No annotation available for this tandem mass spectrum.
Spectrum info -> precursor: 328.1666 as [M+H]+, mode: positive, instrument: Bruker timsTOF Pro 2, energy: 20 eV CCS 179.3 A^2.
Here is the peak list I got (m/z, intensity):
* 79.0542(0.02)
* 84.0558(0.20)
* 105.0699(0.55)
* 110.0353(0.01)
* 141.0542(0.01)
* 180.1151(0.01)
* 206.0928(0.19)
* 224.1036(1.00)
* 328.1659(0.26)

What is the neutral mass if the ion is [M+H]+? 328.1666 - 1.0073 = 327.1593 Da.
A 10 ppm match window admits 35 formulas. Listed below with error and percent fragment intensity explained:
C15H22FN3O4 -0.3 ppm, 100%
C11H21N9OS +1.1 ppm, 100%
C16H26NO4P -1.9 ppm, 100%
C18H21N3O3 +3.2 ppm, 100%
Rather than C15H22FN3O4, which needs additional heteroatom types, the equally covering C18H21N3O3 is selected (+3.2 ppm, RDBE 10).
Interpretation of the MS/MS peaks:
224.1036 C10H14N3O3+, loss of C8H8
206.0928 C10H12N3O2+, loss of C8H10O
105.0699 C8H9+, loss of C10H13N3O3
84.0558 C3H6N3+, loss of C15H16O3
Substructures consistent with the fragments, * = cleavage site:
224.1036 *n1ccc(NC(=O)C2(C(=O)O)CCCC2)n1
206.0928 *C(=O)C1(C(=O)Nc2ccn(*)n2)CCCC1
105.0699 *C(C)c1ccccc1
84.0558 *Nc1ccn(*)n1
Everything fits 1-{[1-(1-phenylethyl)-1H-pyrazol-3-yl]carbamoyl}cyclopentane-1-carboxylic acid, C18H21N3O3, SMILES CC(c1ccccc1)n1ccc(NC(=O)C2(C(=O)O)CCCC2)n1.
